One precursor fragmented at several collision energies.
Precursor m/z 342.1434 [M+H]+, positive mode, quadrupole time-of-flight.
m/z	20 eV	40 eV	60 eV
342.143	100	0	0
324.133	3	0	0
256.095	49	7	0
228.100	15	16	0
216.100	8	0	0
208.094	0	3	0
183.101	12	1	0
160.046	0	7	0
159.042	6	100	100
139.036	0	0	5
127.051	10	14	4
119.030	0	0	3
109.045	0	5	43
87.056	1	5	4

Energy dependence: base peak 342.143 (C16H19F3N3O2+) at low CE -> 159.042 (C8H6F3+) at high CE.
1. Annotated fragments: 256.095 C13H13F3NO+; 228.100 C12H13F3N+; 159.042 C8H6F3+; 127.051 C5H7N2O2+
2. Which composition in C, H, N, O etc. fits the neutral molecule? C16H18F3N3O2
3. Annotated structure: C(=O)(CN(Cc1ccccc1C(F)(F)F)C1CC1)N1CCNC1=O
